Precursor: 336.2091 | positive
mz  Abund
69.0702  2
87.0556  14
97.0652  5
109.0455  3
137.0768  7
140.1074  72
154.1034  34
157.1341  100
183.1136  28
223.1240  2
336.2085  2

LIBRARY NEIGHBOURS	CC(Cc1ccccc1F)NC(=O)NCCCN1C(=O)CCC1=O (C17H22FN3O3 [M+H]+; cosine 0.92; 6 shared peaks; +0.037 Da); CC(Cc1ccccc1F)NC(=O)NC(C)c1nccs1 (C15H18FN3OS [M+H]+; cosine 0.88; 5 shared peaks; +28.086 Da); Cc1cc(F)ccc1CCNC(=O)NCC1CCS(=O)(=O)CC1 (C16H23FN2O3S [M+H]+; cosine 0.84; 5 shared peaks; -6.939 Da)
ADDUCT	[M+H]+
NEUTRAL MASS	335.2009
CANDIDATE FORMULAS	C11H26FN9S (+0.7 ppm), C18H26FN3O2 (+2.7 ppm), C13H29N5O3S (+8.1 ppm), C16H34NO2PS (-8.8 ppm), C23H26FN (-9.3 ppm); 21 CHNOPSFCl formulas within 10 ppm
FORMULA	C18H26FN3O2
DIAGNOSTIC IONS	109.0455 = fluorobenzyl
GROUPS	amide, urea, benzene ring, aryl fluoride
NAME	N-[2-({[1-(2-fluorophenyl)propan-2-yl]carbamoyl}amino)ethyl]cyclopentanecarboxamide
SMILES	CC(Cc1ccccc1F)NC(=O)NCCNC(=O)C1CCCC1
INSTRUMENT	Bruker timsTOF Pro 2
COLLISION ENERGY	20 eV
CCS	183.9
